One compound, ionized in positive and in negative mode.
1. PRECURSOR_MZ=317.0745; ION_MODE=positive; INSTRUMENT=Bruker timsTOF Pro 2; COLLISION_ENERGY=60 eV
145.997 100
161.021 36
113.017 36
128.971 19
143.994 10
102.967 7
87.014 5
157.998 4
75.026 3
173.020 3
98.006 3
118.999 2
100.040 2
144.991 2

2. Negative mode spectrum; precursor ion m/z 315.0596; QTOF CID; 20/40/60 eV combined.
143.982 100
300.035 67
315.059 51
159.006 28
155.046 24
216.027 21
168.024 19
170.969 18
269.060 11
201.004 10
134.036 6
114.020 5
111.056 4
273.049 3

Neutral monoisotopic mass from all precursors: 316.0672 from 317.0745 as [M+H]+; 316.0669 from 315.0596 as [M-H]-.
FORMULA: C11H16N4O3S2
FRAGMENTS: from the [M+H]+ precursor, 161.021 C5H9N2S2+, 145.997 C4H6N2S2+, 143.994 C5H6NS2+, 128.971 C4H3NS2+, 113.017 C4H5N2S+
SMILES: CSc1sc(NC(=O)CNC(=O)CNC(C)=O)nc1C
